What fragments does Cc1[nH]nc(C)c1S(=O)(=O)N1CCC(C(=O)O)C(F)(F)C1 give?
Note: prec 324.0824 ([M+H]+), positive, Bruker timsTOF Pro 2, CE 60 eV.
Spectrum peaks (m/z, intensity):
96.069 | 999
95.061 | 753
80.050 | 297
100.056 | 226
111.055 | 175
98.041 | 152
81.045 | 110
159.023 | 104
118.047 | 56
65.040 | 44
119.053 | 31
128.052 | 31
77.021 | 26
71.992 | 24
81.036 | 24
CCS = 166.8
